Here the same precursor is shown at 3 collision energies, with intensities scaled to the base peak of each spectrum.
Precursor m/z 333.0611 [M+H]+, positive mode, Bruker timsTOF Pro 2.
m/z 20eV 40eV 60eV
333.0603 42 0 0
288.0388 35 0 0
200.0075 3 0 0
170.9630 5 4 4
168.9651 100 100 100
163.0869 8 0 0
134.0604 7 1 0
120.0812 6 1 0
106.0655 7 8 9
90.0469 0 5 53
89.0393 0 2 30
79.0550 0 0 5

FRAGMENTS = 288.0388 C15H15BrN+; 168.9651 C7H6Br+; 90.0469 C7H6+; 89.0393 C7H5+
FORMULA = C16H17BrN2O
SMILES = CN(Cc1ccc(Br)cc1)C(C(N)=O)c1ccccc1
